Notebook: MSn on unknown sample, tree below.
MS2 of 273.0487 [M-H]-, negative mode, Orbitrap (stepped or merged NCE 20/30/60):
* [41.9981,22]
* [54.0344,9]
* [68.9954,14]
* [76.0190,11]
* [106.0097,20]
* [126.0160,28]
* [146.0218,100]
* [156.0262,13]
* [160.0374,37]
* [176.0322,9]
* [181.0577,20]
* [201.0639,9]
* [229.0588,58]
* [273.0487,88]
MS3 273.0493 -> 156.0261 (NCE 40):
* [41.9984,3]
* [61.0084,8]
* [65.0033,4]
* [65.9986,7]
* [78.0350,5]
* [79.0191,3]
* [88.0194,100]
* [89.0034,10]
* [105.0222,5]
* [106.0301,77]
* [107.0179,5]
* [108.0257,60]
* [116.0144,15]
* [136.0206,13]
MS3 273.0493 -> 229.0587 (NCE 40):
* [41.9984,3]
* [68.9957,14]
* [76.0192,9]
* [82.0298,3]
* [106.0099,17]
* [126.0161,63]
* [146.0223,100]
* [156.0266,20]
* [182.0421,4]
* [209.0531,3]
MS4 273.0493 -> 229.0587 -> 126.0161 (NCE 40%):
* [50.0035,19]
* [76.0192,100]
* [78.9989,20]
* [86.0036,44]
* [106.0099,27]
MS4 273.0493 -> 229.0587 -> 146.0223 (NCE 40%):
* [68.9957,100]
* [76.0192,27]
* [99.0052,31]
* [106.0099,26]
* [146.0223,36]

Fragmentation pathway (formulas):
C11H8F3N2O3- -(C4H4FNO2)-> C7H4F2NO-
C11H8F3N2O3- -(CO2)-> C10H8F3N2O- -(C4H6FNO)-> C6H2F2N-
C11H8F3N2O3- -(CO2)-> C10H8F3N2O- -(C4H5NO)-> C6H3F3N-
Formula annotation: C11H9F3N2O3. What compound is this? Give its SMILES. C1CC1(NC(=O)c1ccc(C(F)(F)F)cn1)C(=O)O.
